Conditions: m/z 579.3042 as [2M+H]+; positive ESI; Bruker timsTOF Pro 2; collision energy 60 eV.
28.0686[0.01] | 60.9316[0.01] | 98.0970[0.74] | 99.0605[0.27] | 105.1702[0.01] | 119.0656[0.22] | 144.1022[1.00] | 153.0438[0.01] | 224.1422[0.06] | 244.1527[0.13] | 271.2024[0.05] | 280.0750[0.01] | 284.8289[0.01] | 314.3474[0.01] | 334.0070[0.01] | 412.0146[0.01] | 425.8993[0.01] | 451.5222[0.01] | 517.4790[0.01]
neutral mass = 289.1489
formula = C14H21F2NO3
fragments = 144.1022 C7H14NO2+, 99.0605 C6H8F+, 98.0970 C6H12N+
rdbe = 4
smiles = CC1CCCN(C(=O)C2CCC(F)(F)CC2)C1C(=O)O
